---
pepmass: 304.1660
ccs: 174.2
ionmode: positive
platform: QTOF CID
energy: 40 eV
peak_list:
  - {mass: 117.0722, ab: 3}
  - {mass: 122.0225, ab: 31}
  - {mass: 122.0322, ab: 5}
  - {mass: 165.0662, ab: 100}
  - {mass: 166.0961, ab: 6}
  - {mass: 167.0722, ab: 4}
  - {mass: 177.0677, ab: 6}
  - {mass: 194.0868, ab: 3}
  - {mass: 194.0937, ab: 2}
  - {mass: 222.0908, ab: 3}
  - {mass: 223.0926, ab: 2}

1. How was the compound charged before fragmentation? [M+H]+
2. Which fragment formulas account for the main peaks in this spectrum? 177.0677 C9H9N2O2+, 166.0961 C8H12N3O+, 165.0662 C8H9N2O2+, 122.0225 C6H4NO2+
3. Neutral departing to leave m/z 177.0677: C7H13NO
4. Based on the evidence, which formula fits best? C16H21N3O3
5. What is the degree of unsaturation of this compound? 8
6. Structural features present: amide; lactam; pyridine; piperazine
7. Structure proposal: O=C1CN(C(=O)c2ccnc(OC3CCCCC3)c2)CCN1
